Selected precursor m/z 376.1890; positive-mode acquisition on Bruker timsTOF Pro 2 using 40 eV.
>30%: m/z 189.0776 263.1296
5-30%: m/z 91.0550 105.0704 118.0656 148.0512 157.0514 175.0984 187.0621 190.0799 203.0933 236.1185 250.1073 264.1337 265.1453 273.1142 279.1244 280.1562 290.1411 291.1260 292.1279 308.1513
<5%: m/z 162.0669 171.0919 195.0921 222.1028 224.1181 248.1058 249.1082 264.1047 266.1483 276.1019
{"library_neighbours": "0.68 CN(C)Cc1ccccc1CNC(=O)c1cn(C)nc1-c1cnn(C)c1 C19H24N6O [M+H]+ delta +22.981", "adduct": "[M+H]+", "formula": "C20H21N7O", "fragments": "291.1260 C17H15N4O+; 189.0776 C9H9N4O+; 105.0704 C8H9+", "diagnostic_ions": "91.0550 = benzyl/tropylium", "smiles": "Cn1cc(-c2nn(C)cc2C(=O)NCc2cccc(Cn3cccn3)c2)cn1"}
